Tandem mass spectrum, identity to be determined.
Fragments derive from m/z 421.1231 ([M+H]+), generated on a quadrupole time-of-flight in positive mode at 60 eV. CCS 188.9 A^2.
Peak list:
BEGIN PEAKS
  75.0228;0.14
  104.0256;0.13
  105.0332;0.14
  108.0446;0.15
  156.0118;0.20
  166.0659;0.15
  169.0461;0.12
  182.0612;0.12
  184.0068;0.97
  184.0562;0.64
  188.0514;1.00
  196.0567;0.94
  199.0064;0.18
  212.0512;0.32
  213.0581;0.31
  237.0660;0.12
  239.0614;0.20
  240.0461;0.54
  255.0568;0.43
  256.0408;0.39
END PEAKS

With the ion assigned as [M+H]+, the free molecule has mass 421.1231 - 1.0073 = 420.1158.
Candidates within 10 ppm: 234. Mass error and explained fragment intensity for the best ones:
C18H15F3N6O3 +0.1 ppm, 100%
C16H17F5N6S +0.6 ppm, 100%
C20H21FN2O5S +0.7 ppm, 100%
Fragment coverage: C20H21FN2O5S equals C18H15F3N6O3. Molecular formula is C20H21FN2O5S (+0.7 ppm, RDBE 11).
Explaining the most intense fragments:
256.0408 C14H7FNO3+, loss of C6H15NO2S
240.0461 C14H7FNO2+, loss of C6H15NO3S
196.0567 C13H7FN+, loss of C7H15NO5S
184.0562 C12H7FN+, loss of C8H15NO5S
184.0068 C7H6NO3S+, loss of C13H16FNO2
Product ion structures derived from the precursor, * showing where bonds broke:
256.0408 *OC(=O)c1ccc(F)c(NC(=O)c2cccc(*)c2)c1
240.0461 *C(=O)c1ccc(F)c(NC(=O)c2cccc(*)c2)c1
Best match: COC(=O)c1ccc(F)c(NC(=O)c2cccc(S(=O)(=O)NC3CCCC3)c2)c1 [C20H21FN2O5S]
